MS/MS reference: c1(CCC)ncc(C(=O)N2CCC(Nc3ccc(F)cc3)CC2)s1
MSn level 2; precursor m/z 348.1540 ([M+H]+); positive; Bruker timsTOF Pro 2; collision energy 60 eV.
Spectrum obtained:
83.991:113 126.038:999 154.033:53
Ion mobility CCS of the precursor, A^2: 185.5
